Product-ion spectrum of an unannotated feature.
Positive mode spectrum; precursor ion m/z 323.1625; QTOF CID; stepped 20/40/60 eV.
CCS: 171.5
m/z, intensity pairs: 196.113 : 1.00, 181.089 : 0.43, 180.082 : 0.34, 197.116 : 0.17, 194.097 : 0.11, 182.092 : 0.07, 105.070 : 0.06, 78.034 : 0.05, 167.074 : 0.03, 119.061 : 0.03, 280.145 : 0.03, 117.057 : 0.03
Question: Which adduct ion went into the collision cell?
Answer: [M+H]+
Question: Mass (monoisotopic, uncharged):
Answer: 322.1542
Question: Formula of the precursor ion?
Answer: C17H19N6O+
Question: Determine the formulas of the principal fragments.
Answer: 196.113 C14H14N+, 194.097 C14H12N+, 181.089 C13H11N+, 180.082 C13H10N+, 105.070 C8H9+
Question: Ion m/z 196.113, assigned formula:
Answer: C14H14N+
Question: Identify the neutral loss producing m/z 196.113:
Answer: C3H5N5O
Question: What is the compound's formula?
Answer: C17H18N6O
Question: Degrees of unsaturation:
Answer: 12
Question: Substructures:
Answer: amide; benzene ring; pyridine
Question: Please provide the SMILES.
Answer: Cc1ccc(CC(NC(=O)Cn2cnnn2)c2ccccn2)cc1
Question: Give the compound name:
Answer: N-[2-(4-methylphenyl)-1-(pyridin-2-yl)ethyl]-2-(1H-1,2,3,4-tetrazol-1-yl)acetamide
